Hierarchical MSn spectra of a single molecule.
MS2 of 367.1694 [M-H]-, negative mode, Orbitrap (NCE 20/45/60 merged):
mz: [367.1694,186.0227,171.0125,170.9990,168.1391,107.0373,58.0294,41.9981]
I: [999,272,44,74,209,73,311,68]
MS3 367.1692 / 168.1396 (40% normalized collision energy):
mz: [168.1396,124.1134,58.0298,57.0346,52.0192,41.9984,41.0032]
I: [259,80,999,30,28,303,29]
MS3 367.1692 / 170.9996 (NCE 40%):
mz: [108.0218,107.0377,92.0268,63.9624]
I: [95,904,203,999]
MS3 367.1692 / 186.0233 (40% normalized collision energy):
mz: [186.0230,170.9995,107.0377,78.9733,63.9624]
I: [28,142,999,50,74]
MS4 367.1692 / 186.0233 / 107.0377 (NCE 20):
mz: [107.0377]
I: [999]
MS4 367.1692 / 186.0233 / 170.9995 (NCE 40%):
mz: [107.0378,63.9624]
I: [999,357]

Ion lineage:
C18H27N2O4S-, minus C8H9NO3S gives C10H18NO-
C18H27N2O4S-, minus C12H22NO gives C6H5NO3S-
C18H27N2O4S-, minus C11H19NO gives C7H8NO3S-, minus CH3O2S gives C6H5NO-
C18H27N2O4S-, minus C11H19NO gives C7H8NO3S-, minus CH3 gives C6H5NO3S-
Which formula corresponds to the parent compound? C18H28N2O4S. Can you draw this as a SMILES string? COc1ccc(S(=O)(=O)NCCC(=O)NC2CCCCCCC2)cc1.
